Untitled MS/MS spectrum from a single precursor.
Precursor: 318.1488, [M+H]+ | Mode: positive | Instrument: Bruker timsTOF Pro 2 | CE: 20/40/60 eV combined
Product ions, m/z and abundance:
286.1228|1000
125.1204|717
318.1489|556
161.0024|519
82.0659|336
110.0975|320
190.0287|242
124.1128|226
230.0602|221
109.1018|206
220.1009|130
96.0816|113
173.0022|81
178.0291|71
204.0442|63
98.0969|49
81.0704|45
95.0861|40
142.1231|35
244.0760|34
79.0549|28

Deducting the [M+H]+ adduct from the precursor gives 318.1488 - 1.0073 = 317.1415 Da.
Candidate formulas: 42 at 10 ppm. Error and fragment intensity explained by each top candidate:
C13H21ClFN5O -1.1 ppm, 89%
C11H17F2N7O2 +1.1 ppm, 85%
C13H23N3O4S +1.9 ppm, 100%
C16H19F4NO +3.9 ppm, 96%
C13H23N3O4S accounts for m/z 220.1009 as C9H18NO3S+, something the runner-up C16H19F4NO cannot do.
C13H23N3O4S (+1.9 ppm, RDBE 4) gives the best fit to the product ions.
Fragment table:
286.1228 C12H20N3O3S+, loss of methanol (CH4O)
161.0024 C4H5N2O3S+, loss of C9H19NO
125.1204 C8H15N+, loss of C5H9N2O4S
110.0975 C7H12N+, loss of C6H12N2O4S
82.0659 C5H8N+, loss of C8H16N2O4S
Assigned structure COCCC1CCCCN(S(=O)(=O)c2c(N)noc2C)C1; molecular formula C13H23N3O4S.
